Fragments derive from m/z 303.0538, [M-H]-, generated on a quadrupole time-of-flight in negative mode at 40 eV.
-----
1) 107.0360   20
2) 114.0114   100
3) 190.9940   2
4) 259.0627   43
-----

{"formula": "C15H13ClN2O3", "fragments": "259.0627 C14H12ClN2O-; 114.0114 C5H5ClN-", "groups": "carboxylic acid, amide, benzene ring, aryl chloride", "smiles": "Cn1cc(Cl)cc1C(=O)N1CC(C(=O)O)c2ccccc21", "name": "1-(4-chloro-1-methyl-1H-pyrrole-2-carbonyl)-2,3-dihydro-1H-indole-3-carboxylic acid"}
